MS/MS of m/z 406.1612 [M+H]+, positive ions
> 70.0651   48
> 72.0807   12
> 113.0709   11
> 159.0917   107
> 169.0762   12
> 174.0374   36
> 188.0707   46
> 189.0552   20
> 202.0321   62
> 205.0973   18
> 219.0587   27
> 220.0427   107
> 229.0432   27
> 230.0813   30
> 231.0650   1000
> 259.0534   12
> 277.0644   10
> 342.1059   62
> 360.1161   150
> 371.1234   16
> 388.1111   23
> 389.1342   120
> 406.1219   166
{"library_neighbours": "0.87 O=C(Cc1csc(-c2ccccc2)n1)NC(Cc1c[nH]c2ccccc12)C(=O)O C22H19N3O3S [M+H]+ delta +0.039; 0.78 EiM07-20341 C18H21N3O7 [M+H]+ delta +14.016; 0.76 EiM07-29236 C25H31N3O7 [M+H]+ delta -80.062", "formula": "C19H23N3O7", "instrument": "Orbitrap ID-X", "collision_energy": "NCE 20"}
